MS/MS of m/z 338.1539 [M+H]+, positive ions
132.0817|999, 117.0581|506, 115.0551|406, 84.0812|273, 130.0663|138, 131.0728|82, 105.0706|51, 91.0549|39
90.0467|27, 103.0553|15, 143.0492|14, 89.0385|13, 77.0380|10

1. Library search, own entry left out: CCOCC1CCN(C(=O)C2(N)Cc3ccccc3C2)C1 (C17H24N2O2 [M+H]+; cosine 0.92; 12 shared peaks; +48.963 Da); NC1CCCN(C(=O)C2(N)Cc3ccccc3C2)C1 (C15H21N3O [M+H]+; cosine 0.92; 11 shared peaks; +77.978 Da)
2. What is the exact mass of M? 337.1460
3. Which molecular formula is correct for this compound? C16H23N3O3S
4. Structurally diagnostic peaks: 91.0549 = benzyl/tropylium, 84.0812 = tetrahydropyridinium (piperidine type)
5. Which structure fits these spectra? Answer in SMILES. c1ccc2c(c1)CC(N)(C(=O)N1CCCC(S(=O)(=O)NC)C1)C2
6. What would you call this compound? 1-(2-amino-2,3-dihydro-1H-indene-2-carbonyl)-N-methylpiperidine-3-sulfonamide
7. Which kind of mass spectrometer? Bruker timsTOF Pro 2
8. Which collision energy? 60 eV
9. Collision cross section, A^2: 173.6
